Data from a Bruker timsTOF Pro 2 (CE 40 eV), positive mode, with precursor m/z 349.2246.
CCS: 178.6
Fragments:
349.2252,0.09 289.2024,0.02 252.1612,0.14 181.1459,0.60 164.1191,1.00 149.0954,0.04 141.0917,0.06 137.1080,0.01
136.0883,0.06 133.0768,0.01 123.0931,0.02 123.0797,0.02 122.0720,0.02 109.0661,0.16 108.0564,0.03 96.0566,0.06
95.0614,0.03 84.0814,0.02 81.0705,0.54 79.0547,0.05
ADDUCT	[M+H]+
NEUTRAL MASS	348.2161
FORMULA	C18H28N4O3
PRECURSOR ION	C18H29N4O3+
RDBE	7
GROUPS	ester; amide; methoxy; piperidine; pyrazole
NAME	methyl (1r,4r)-4-{[1-(1-methyl-1H-pyrazol-5-yl)piperidin-3-yl]carbamoyl}cyclohexane-1-carboxylate
SMILES	C1(C(=O)NC2CCCN(c3ccnn3C)C2)CCC(C(=O)OC)CC1
